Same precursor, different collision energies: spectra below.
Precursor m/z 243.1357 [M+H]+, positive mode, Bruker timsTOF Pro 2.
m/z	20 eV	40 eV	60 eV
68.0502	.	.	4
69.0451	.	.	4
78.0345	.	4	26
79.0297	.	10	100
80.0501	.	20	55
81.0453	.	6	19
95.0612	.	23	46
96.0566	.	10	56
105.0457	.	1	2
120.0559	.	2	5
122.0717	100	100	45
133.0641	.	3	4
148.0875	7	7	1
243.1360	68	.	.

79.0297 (C4H3N2+) becomes the base peak at high energy, while 122.0717 (C6H8N3+) holds that role at low energy.
Annotate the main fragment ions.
122.0717 C6H8N3+, 96.0566 C4H6N3+, 81.0453 C4H5N2+, 79.0297 C4H3N2+
Deduce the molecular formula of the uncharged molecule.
C12H14N6
Assigned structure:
c1cnc(N2CCN(c3ccnnc3)CC2)nc1
